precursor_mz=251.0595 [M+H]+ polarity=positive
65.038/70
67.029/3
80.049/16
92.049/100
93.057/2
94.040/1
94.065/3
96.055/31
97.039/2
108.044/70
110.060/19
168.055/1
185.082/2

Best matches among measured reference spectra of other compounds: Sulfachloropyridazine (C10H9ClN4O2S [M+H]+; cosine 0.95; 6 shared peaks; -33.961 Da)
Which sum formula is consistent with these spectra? C10H10N4O2S
Fragment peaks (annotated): 96.055 C4H6N3+; 92.049 C6H6N+
What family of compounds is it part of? Benzene and substituted derivatives / Benzenesulfonamides
Elucidated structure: Nc1ccc(S(=O)(=O)Nc2ncccn2)cc1
Name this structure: sulfadiazine
Instrument: Orbitrap ID-X
Which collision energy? 60% (normalized)
